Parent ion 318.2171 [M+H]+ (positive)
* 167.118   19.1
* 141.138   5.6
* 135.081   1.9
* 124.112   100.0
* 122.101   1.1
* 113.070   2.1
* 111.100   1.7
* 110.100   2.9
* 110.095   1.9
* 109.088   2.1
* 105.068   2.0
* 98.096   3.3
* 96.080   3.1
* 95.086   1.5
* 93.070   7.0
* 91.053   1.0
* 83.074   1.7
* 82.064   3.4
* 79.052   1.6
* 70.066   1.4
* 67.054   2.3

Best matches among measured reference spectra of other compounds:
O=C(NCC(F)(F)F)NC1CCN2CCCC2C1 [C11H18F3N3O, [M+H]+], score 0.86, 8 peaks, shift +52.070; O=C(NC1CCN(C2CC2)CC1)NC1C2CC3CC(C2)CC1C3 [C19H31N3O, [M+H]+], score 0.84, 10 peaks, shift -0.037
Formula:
C18H27N3O2
Detected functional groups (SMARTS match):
alcohol, tertiary amine, urea, benzene ring, piperidine, pyrrolidine
Translate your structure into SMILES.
C1CC2CC(NC(=O)NCc3ccc(CCO)cc3)CC1N2C
Instrument:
Bruker timsTOF Pro 2
Collision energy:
40 eV
Collision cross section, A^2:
178.1
